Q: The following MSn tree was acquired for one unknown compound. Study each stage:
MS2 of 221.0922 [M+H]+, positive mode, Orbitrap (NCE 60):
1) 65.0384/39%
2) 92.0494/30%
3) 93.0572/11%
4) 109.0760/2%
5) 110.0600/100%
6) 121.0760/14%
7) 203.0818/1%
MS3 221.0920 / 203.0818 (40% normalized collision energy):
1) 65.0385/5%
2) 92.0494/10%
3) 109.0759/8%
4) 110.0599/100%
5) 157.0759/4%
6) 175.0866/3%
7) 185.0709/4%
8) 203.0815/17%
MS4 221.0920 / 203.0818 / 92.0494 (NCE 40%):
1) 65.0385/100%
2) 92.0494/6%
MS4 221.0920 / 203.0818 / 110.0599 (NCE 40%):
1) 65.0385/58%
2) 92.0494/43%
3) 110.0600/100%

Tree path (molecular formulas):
C11H13N2O3+, minus H2O gives C11H11N2O2+, minus C5H5NO2 gives C6H6N+
C11H13N2O3+, minus H2O gives C11H11N2O2+, minus C5H3NO gives C6H8NO+
FORMULA: C11H12N2O3
SMILES: O=C(O)C1CC(=O)N(Cc2ccccn2)C1
